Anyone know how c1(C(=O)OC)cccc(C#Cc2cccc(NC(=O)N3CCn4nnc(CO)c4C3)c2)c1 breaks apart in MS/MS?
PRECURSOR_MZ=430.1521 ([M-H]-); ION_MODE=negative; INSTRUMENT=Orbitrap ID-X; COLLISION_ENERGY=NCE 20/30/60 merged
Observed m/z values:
ProductMz, relative abundance, Annotation
153.0775, 100, C6H9N4O-
250.0869, 26, C16H12NO2-
430.1523, 14, C23H20N5O4-
123.0671, 7, C5H7N4-
52.0187, 6, C3H2N-
361.1306, 4, 
319.1080, 4, C19H15N2O3-
95.0609, 4, 
